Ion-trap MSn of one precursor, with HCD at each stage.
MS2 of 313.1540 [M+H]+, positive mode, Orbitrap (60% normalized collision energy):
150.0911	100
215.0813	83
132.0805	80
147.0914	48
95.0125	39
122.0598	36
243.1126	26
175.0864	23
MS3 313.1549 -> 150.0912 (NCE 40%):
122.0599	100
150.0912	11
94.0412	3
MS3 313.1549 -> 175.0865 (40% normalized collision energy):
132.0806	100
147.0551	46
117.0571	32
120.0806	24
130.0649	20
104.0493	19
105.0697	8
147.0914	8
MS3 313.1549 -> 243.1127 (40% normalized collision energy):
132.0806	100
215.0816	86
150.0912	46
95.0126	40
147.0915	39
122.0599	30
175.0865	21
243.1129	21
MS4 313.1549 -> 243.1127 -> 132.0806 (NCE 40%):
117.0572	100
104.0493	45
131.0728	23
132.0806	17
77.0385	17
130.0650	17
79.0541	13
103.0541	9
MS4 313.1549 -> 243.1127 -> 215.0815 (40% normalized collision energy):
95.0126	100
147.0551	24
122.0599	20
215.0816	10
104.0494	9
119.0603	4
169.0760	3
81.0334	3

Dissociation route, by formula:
C18H21N2O3+ -(C8H10O2)-> C10H11N2O+
C18H21N2O3+ -(C4H6O)-> C14H15N2O2+ -(C5H5NO2)-> C9H10N+
C18H21N2O3+ -(C4H6O)-> C14H15N2O2+ -(C2H4)-> C12H11N2O2+
{"formula": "C18H20N2O3", "smiles": "CC(C)C(=O)N1CCCc2ccc(NC(=O)c3ccco3)cc21"}
